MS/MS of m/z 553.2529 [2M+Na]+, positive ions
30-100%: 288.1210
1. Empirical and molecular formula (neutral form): C14H19NO4
2. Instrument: Bruker timsTOF Pro 2
3. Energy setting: 20/40/60 eV combined
4. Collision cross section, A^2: 229.2
